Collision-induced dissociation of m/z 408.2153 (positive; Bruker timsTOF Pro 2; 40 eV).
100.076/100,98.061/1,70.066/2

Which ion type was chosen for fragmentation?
[M+H]+
Enter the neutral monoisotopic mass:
407.2070
Molecular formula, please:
C21H25N7O2
The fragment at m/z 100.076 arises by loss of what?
C16H16N6O
Do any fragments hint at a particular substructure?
100.076 = methylene-morpholinium
Connectivity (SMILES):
O=C(CCN1CCOCC1)Nc1cccc(CNc2cncc(-n3cccn3)n2)c1
